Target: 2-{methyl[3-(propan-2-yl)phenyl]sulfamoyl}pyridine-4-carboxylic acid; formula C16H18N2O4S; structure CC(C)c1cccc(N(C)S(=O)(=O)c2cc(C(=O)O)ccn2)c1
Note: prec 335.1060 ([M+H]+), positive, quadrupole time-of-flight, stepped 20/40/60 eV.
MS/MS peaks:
strong (>30%): 134.097 [C9H12N+] 149.120 [C10H15N+]
medium (5-30%): 119.074 120.081 121.089 148.112 [C10H14N+] 271.145
weak (<5%): 106.066 [C7H8N+] 118.066 213.066 229.098
Ion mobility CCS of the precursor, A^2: 177.9
